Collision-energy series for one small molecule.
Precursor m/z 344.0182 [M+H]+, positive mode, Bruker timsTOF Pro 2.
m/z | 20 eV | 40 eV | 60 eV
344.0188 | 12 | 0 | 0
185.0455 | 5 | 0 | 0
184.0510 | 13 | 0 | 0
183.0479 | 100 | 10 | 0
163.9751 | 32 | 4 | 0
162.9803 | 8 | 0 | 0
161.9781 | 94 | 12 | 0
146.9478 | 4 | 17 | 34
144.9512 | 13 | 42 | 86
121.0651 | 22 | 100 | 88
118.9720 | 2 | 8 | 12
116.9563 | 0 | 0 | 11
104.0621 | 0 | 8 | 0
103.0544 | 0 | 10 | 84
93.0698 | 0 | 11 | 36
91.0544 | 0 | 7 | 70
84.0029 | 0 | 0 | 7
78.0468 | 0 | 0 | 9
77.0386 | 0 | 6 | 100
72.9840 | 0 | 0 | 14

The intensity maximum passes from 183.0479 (C9H11O2S+) at low energy to 77.0386 (C6H5+) at high energy.
What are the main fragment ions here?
183.0479 C9H11O2S+; 161.9781 C5H5ClNOS+; 144.9512 C5H2ClOS+; 118.9720 C4H4ClS+; 116.9563 C4H2ClS+; 103.0544 C8H7+; 91.0544 C7H7+; 77.0386 C6H5+
Molecular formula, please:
C14H14ClNO3S2
What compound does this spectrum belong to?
5-chloro-N-[1-(4-methanesulfonylphenyl)ethyl]thiophene-2-carboxamide
Output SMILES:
CC(NC(=O)c1ccc(Cl)s1)c1ccc(S(C)(=O)=O)cc1
